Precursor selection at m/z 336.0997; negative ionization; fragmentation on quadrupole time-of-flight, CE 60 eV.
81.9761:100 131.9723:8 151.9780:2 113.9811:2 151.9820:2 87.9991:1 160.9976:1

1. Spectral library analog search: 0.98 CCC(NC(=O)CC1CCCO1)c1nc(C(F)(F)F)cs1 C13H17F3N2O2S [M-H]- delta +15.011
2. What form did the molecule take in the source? [M-H]-
3. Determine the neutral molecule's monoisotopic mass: 337.1072
4. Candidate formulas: C13H18F3N3O2S (-0.6 ppm), C12H21Cl2N5O2 (-0.8 ppm), C17H20ClNO4 (-3.3 ppm); 69 CHNOPSFCl formulas within 10 ppm
5. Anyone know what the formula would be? C13H18F3N3O2S
6. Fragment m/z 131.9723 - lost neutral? C9H17FN2O2
7. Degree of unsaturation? 5
8. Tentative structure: O1CCC(NC(=O)NCc2nc(C(F)(F)F)cs2)CC1(C)C
9. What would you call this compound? 1-(2,2-dimethyloxan-4-yl)-3-{[4-(trifluoromethyl)-1,3-thiazol-2-yl]methyl}urea
